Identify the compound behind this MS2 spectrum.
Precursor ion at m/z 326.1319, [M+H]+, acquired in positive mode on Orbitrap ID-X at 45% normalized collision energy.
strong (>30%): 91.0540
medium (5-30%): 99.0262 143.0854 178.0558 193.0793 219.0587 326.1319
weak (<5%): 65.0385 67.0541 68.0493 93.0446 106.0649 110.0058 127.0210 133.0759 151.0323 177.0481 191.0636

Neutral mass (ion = [M+H]+): 326.1319 - 1.0073 = 325.1246 Da.
22 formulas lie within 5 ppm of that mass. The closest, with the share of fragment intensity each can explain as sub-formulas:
C8H17F2N9OS +0.4 ppm, 100%
C18H19N3OS -0.8 ppm, 100%
C15H20FN3O2S -4.3 ppm, 100%
Tied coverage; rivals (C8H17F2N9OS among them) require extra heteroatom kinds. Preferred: C18H19N3OS, -0.8 ppm, RDBE 11.
Consistent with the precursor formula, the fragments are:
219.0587 C11H11N2OS+, loss of C7H9N
193.0793 C10H13N2S+, loss of C8H7NO
178.0558 C9H10N2S+, loss of C9H10NO
177.0481 C9H9N2S+, loss of C9H11NO
151.0323 C7H7N2S+, loss of C11H13NO
91.0540 C7H7+, loss of C11H13N3OS; benzyl/tropylium
68.0493 C4H6N+, loss of C14H14N2OS
Fragmentation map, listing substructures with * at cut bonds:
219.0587 *C(=O)c1sc(-n2cccc2)nc1C(C)C
193.0793 *c1sc(-n2cccc2)nc1C(C)C
151.0323 *c1nc(-n2cccc2)sc1*
91.0540 *Cc1ccccc1
Confirmed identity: N-BENZYL-4-(PROPAN-2-YL)-2-(1H-PYRROL-1-YL)-1,3-THIAZOLE-5-CARBOXAMIDE, C18H19N3OS, CC(C)c1nc(-n2cccc2)sc1C(=O)NCc1ccccc1
